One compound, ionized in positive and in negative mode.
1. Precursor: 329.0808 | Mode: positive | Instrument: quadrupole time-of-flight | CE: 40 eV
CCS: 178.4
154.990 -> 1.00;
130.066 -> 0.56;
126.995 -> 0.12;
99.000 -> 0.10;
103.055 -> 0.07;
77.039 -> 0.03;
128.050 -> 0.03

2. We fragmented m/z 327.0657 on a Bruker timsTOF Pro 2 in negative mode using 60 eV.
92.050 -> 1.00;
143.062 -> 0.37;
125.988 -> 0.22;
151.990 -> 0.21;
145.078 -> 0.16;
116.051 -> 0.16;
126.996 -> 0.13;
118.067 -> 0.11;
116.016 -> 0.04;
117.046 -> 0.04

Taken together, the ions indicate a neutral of 328.0735 from 329.0808 as [M+H]+; 328.0730 from 327.0657 as [M-H]-.
{"formula": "C16H13ClN4O2", "fragments": "from the [M+H]+ precursor, 154.990 C7H4ClO2+, 126.995 C6H4ClO+, 99.000 C5H4Cl+, 77.039 C6H5+", "smiles": "O=C(NCc1cn(-c2ccccc2)nn1)c1ccc(O)c(Cl)c1"}
